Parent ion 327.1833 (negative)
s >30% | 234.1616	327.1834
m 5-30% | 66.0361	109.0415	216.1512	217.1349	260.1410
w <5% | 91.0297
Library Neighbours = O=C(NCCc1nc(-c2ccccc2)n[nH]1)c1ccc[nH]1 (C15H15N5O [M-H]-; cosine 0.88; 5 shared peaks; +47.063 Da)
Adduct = [M-H]-
Candidate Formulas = C18H24N4O2 (+2.0 ppm), C12H26F2N4O4 (-5.0 ppm), C17H28O6 (+6.1 ppm); 29 CHNOPSFCl formulas within 10 ppm
Formula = C18H24N4O2
Fragments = 260.1410 C14H18N3O2-; 234.1616 C13H20N3O-; 217.1349 C13H17N2O-; 109.0415 C5H5N2O-; 66.0361 C4H4N-
Smiles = O=C(NCC(NC(=O)c1ccc[nH]1)C1CCCCC1)c1ccc[nH]1
Instrument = Bruker timsTOF Pro 2
Collision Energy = 20/40/60 eV combined
Ccs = 180.8
